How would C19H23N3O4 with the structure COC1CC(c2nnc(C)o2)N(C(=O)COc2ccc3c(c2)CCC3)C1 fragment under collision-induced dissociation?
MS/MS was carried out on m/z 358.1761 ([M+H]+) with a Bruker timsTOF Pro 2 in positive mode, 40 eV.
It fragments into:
W (up to 5%): [80.050, 196.109]
M (5 to 30%): [91.055, 100.076, 115.055, 119.086, 171.081, 185.097, 214.124, 224.106]
S (over 30%): [117.070, 147.081]
CCS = 180.1
